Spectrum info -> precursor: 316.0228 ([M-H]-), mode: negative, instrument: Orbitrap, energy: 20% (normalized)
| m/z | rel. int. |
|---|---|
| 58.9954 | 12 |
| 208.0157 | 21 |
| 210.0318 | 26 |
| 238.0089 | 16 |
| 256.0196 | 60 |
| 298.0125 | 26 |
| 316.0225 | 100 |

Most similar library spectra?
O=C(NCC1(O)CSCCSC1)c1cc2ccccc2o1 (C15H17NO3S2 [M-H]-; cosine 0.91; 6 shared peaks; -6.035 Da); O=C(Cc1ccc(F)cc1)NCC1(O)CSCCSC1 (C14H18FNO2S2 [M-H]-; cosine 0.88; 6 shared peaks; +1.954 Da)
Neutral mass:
317.0311
Elemental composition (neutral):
C13H16ClNO2S2
Which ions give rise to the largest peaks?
298.0125 C13H13ClNOS2-; 256.0196 C11H11ClNO2S-; 238.0089 C11H9ClNOS-; 210.0318 C10H9ClNO2-; 208.0157 C10H7ClNO2-
List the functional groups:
amide; alcohol; thioether; benzene ring; aryl chloride
Proposed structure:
O=C(NCC1(O)CSCCSC1)c1cccc(Cl)c1
